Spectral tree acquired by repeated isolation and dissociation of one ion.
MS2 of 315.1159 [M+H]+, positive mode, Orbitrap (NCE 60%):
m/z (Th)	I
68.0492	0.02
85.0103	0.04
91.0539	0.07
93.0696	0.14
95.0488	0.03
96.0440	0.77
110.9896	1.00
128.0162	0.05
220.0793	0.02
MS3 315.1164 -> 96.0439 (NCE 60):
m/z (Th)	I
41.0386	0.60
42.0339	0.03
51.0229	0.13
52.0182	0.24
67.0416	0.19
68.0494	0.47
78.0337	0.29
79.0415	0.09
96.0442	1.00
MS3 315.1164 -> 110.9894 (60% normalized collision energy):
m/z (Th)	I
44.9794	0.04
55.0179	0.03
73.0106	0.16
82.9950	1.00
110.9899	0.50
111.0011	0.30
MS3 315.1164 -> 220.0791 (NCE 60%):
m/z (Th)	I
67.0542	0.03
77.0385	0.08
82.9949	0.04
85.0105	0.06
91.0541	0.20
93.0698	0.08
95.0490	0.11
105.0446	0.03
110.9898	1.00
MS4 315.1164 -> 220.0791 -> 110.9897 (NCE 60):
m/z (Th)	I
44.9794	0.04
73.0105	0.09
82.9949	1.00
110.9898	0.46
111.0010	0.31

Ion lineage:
C17H19N2O2S+ -(C12H13NOS)-> C5H6NO+
C17H19N2O2S+ -(C12H16N2O)-> C5H3OS+
C17H19N2O2S+ -(C5H5NO)-> C12H14NOS+ -(C7H11N)-> C5H3OS+
1. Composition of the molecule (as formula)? C17H18N2O2S
2. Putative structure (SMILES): O=C(c1ccsc1)N1C2CCC1CC(Oc1cccnc1)C2
